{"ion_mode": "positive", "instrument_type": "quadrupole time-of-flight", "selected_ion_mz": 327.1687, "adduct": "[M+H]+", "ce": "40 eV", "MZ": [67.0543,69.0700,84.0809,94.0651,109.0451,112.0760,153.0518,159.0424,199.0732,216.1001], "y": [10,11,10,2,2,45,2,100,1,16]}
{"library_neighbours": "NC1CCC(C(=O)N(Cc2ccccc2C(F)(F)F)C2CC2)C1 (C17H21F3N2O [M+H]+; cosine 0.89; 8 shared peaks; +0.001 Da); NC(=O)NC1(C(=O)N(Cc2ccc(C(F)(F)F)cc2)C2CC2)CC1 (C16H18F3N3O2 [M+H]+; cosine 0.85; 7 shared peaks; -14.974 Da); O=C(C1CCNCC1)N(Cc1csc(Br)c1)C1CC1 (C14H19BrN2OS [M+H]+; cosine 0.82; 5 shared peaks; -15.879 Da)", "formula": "C17H21F3N2O", "fragments": "216.1001 C11H13F3N+; 159.0424 C8H6F3+; 112.0760 C6H10NO+", "name": "3-amino-N-cyclopropyl-N-{[4-(trifluoromethyl)phenyl]methyl}cyclopentane-1-carboxamide", "smiles": "NC1CCC(C(=O)N(Cc2ccc(C(F)(F)F)cc2)C2CC2)C1"}
